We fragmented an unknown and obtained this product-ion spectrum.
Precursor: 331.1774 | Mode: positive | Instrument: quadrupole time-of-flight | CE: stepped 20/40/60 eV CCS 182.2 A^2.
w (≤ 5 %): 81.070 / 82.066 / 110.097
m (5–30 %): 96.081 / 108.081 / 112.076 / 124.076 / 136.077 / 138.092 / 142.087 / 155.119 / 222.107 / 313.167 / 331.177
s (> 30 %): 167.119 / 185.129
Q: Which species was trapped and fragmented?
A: [M+H]+
Q: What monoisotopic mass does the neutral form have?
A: 330.1692
Q: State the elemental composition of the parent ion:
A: C17H23N4O3+
Q: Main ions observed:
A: 313.167 C17H21N4O2+; 185.129 C9H17N2O2+; 167.119 C9H15N2O+; 136.077 C8H10NO+; 124.076 C7H10NO+; 112.076 C6H10NO+; 108.081 C7H10N+; 96.081 C6H10N+
Q: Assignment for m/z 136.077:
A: C8H10NO+
Q: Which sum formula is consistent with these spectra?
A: C17H22N4O3
Q: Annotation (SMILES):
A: CNC(=O)CC1(O)CCCN(Cc2nc(-c3ccccc3)no2)C1
